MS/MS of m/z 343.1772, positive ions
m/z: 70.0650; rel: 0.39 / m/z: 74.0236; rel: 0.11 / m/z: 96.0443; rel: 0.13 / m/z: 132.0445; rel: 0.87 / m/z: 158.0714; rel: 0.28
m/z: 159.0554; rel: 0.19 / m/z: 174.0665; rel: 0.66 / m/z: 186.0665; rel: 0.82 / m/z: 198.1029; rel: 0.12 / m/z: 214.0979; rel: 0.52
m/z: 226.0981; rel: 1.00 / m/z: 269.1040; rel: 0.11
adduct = [M+H]+
neutral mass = 342.1692
candidate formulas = C15H31FO3S2 (+0.2 ppm), C13H25F3N4OS (-0.6 ppm), C18H22N4O3 (+2.1 ppm); 23 CHNOPSFCl formulas within 5 ppm
formula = C18H22N4O3
groups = carbamate, pyridine
smiles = CC(C)(C)OC(=O)N1CC(Cn2nc(-c3cccnc3)ccc2=O)C1
instrument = Orbitrap ID-X
collision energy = NCE 60%
